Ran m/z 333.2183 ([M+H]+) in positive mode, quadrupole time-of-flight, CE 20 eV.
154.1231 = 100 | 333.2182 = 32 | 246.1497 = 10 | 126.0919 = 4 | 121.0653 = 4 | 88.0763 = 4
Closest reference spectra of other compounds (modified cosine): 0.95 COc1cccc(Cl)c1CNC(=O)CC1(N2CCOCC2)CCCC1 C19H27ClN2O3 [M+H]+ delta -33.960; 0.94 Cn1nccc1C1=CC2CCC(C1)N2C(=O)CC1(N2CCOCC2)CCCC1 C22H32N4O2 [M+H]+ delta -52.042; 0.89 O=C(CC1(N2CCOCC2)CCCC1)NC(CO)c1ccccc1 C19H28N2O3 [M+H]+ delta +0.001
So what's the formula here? C19H28N2O3
Predicted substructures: amide, phenol, tertiary amine, benzene ring, morpholine
What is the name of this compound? N-[(1R)-1-(3-hydroxyphenyl)ethyl]-2-[1-(morpholin-4-yl)cyclopentyl]acetamide
Canonical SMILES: CC(NC(=O)CC1(N2CCOCC2)CCCC1)c1cccc(O)c1
